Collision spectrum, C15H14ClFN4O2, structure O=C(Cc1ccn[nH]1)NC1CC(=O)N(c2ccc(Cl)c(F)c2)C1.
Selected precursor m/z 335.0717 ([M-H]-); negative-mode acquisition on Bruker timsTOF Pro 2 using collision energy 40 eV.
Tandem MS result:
81.046  77 (C4H5N2-) / 106.042  6 (C5H4N3-) / 106.050  6 / 119.028  8 / 124.051  100 (C5H6N3O-) / 128.990  32 (C6H3ClF-) / 144.003  5 (C6H4ClFN-) / 154.029  25 (C10H4NO-) / 161.047  13 / 162.009  4 / 174.036  56 (C10H5FNO-) / 174.048  12 (C8H10ClFN-) / 180.001  12 (C9H4ClFN-) / 210.012  97 (C10H6ClFNO-) / 293.056  7
Collision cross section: 187.4
